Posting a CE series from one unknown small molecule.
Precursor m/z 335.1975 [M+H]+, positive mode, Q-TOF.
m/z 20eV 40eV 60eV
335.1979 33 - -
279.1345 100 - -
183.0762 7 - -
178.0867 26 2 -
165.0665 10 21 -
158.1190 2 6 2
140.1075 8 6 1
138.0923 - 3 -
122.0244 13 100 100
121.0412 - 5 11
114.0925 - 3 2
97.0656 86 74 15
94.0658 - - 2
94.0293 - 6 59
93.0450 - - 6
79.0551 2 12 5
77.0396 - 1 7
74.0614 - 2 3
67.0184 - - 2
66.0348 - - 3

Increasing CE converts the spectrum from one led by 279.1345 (C14H19N2O4+) to one led by 122.0244 (C6H4NO2+).
1. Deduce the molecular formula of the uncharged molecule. C18H26N2O4
2. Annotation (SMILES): c1ccc(C(=O)N2CCOC3(CCCOC3)C2)c(OCC(C)C)n1
3. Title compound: 4-[2-(2-methylpropoxy)pyridine-3-carbonyl]-1,8-dioxa-4-azaspiro[5.5]undecane
